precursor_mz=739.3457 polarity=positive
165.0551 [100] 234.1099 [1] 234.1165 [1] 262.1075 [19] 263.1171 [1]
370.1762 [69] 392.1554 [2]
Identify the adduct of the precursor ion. [2M+H]+
Which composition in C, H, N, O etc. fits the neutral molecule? C20H23N3O4
Determine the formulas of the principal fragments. 370.1762 C20H24N3O4+, 262.1075 C14H16NO4+, 165.0551 C9H9O3+
Sum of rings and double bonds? 11
Translate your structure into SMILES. COc1ccc(C(=O)N2CCCC2C(=O)NCc2cccnc2)c(OC)c1
Which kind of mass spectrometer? Bruker timsTOF Pro 2
Energy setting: stepped 20/40/60 eV
Collision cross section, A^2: 262.1
